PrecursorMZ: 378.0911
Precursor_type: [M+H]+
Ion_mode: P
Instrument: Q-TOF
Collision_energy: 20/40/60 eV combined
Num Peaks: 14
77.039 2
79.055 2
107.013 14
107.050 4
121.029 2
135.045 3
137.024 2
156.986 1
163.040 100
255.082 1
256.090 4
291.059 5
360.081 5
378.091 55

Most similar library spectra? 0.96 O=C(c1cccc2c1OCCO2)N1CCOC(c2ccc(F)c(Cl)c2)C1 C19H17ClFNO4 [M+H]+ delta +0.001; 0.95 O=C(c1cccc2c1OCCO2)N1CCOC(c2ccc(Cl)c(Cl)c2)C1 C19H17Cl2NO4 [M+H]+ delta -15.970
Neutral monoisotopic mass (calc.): 377.0830
Proposed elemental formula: C19H17ClFNO4
Report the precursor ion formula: C19H18ClFNO4+
Proposed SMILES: c1c(F)ccc(C2CN(C(=O)c3cccc4c3OCCO4)CCO2)c1Cl
Identify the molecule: 2-(2-chloro-4-fluorophenyl)-4-(2,3-dihydro-1,4-benzodioxine-5-carbonyl)morpholine
